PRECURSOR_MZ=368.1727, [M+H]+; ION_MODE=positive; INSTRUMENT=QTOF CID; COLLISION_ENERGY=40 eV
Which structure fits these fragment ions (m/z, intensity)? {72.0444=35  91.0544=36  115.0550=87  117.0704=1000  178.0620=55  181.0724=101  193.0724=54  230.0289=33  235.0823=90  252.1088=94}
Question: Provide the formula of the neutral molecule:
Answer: C19H21N5O3
Question: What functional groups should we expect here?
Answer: amide, benzene ring, imidazole, pyrimidine
Question: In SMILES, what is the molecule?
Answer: Cn1c(=O)c2c(ncn2CCC(=O)NC2CCc3ccccc32)n(C)c1=O
